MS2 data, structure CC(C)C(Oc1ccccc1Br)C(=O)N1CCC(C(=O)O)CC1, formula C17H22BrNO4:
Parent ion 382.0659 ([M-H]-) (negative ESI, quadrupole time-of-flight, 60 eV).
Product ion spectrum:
78.9198[100] <Br->
128.0726[11] <C6H10NO2->
170.9452[38] <C6H4BrO->
Collision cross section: 186.4
